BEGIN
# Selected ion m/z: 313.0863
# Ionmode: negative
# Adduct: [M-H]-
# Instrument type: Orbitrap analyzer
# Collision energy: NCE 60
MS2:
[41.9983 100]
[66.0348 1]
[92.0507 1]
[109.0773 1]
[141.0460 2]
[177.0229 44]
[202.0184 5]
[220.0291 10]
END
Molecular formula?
C16H15ClN4O
Best-matching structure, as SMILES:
CC(NC(=O)c1cn[nH]c1-c1cccc(Cl)c1)c1ccc[nH]1
